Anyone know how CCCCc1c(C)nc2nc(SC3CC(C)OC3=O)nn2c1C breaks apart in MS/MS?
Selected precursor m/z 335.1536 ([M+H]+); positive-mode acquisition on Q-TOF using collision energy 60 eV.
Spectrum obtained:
|| m/z (Th) || I(rel) (%) || ion ||
|| 237.116 || 16 || C11H17N4S+ ||
|| 220.078 || 15 ||  ||
|| 210.106 || 8 ||  ||
|| 205.145 || 35 || C11H17N4+ ||
|| 193.055 || 37 || C8H9N4S+ ||
|| 190.134 || 55 ||  ||
|| 164.130 || 10 ||  ||
|| 161.083 || 100 || C8H9N4+ ||
|| 147.080 || 38 ||  ||
|| 136.087 || 18 ||  ||
|| 135.082 || 16 ||  ||
|| 121.076 || 9 ||  ||
|| 120.056 || 12 ||  ||
|| 94.066 || 14 ||  ||
|| 85.011 || 24 || C4H5S+ ||
|| 68.024 || 8 ||  ||
Ion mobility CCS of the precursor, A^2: 181.2
